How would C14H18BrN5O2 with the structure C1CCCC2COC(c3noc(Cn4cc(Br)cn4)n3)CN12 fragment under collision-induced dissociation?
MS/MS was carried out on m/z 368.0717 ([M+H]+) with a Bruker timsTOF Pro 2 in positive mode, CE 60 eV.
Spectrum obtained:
70.0301;3|79.0571;6
82.0663;32|84.0811;4
96.0797;3|104.9330;3
110.0967;100|112.1119;20
124.1150;3|131.9445;4
140.1079;11|158.9559;17
165.1041;5
CCS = 185.9
